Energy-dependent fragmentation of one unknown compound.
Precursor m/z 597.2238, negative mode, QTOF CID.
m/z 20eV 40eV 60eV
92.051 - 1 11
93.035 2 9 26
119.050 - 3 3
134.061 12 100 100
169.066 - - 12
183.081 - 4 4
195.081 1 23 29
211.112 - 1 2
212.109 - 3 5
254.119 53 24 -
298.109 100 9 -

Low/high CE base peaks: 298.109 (C17H16NO4-) / 134.061 (C8H8NO-).
Q: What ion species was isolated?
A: [2M-H]-
Q: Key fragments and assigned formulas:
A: 298.109 C17H16NO4-; 254.119 C16H16NO2-; 195.081 C14H11O-; 169.066 C12H9O-; 134.061 C8H8NO-; 93.035 C6H5O-
Q: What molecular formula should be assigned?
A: C17H17NO4
Q: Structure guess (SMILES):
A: C(=O)(O)CC(=O)NC(C)c1ccccc1Oc1ccccc1
